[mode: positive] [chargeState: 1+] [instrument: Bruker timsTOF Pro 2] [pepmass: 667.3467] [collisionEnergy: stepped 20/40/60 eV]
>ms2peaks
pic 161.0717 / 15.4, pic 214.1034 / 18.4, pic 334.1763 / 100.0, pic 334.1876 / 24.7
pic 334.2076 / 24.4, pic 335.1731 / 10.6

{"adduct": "[2M+H]+", "neutral_mass": "333.1689", "formula": "C17H23N3O4", "fragments": "334.1763 C17H24N3O4+, 161.0717 C9H9N2O+", "smiles": "CC1CN(C(=O)C2OCC(=O)N(C)C2c2cccnc2)CCCO1"}
